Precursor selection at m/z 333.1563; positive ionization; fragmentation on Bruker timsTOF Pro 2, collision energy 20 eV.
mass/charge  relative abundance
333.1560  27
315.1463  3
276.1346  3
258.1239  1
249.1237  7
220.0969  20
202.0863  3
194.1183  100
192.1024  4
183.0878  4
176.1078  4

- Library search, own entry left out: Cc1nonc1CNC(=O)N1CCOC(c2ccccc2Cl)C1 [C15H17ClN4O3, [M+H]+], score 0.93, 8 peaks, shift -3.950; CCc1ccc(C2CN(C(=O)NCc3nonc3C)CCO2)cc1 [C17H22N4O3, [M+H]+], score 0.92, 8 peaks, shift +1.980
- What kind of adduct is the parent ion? [M+H]+
- Elemental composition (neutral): C16H20N4O4
- Proposed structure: COc1cccc(C2CN(C(=O)NCc3nonc3C)CCO2)c1
